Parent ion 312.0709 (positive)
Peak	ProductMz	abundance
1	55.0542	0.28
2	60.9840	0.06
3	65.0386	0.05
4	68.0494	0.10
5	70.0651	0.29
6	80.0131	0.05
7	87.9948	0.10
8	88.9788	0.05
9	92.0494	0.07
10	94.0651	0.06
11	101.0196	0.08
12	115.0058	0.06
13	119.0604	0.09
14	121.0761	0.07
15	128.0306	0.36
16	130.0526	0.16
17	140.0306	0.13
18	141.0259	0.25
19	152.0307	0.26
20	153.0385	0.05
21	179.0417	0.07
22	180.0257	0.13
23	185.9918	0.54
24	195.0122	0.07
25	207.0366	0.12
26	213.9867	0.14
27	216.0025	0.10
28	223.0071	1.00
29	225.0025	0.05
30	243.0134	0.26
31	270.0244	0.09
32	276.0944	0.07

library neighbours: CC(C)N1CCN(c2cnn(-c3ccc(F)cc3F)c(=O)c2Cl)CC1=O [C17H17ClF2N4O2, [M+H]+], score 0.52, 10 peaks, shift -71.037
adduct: [M+H]+
candidate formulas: C14H12ClF2N3O (-0.2 ppm), C6H16ClF2N5O3S (+1.9 ppm), C8H13F4NO7 (+2.6 ppm), C12H16F3NOS2 (+3.5 ppm), C10H19ClN3O2PS (+3.9 ppm); 26 CHNOPSFCl formulas within 5 ppm
formula: C14H12ClF2N3O
diagnostic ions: 70.0651 = pyrrolinium (proline/pyrrolidine immonium)
smiles: O=c1c(Cl)c(N2CCCC2)cnn1-c1ccc(F)cc1F
instrument: Orbitrap ID-X
collision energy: NCE 60%
